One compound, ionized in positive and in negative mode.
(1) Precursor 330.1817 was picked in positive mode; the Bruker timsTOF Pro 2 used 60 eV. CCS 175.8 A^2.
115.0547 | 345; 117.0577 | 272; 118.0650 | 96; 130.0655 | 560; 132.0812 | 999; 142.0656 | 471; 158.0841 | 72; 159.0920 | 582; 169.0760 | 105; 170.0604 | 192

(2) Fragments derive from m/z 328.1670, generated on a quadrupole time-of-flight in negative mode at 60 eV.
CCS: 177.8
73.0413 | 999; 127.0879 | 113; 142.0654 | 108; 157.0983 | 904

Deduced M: 329.1744 from 330.1817 as [M+H]+, 329.1743 from 328.1670 as [M-H]-.
Deduce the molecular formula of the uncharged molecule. C18H23N3O3
Main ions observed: from the [M+H]+ precursor, 159.0920 C10H11N2+; 142.0656 C10H8N+; 132.0812 C9H10N+; 130.0655 C9H8N+; 115.0547 C9H7+
Substance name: 2-acetamido-3-(1H-indol-3-yl)-N-[(oxolan-3-yl)methyl]propanamide
Connectivity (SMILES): CC(=O)NC(Cc1c[nH]c2ccccc12)C(=O)NCC1CCOC1
